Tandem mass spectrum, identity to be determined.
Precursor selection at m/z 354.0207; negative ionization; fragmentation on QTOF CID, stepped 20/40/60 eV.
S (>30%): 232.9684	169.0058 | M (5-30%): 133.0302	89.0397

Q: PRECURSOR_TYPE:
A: [M-H]-
Q: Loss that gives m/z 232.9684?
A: C7H7NO
Q: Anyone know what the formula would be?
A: C15H14ClNO5S
Q: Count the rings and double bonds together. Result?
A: 9
Q: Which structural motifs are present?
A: carboxylic acid; phenol; aniline nitrogen; sulfonamide; benzene ring; aryl chloride
Q: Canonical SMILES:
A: Cc1cc(C(=O)O)cc(S(=O)(=O)N(C)c2ccc(O)cc2)c1Cl
